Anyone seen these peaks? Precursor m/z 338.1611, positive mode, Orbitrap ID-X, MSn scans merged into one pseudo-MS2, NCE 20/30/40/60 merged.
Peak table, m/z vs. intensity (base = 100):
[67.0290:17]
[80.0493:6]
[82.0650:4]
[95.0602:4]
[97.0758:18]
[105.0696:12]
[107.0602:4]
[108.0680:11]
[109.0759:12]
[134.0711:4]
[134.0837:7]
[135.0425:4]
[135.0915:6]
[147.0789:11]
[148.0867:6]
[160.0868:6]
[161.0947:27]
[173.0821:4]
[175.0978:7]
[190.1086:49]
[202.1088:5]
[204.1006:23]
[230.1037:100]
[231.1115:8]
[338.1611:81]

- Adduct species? [M+H]+
- Proposed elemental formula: C18H19N5O2
- Write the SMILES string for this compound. Cc1cc(C)n(-c2cc(NC(=O)COc3ccccc3C)ncn2)n1
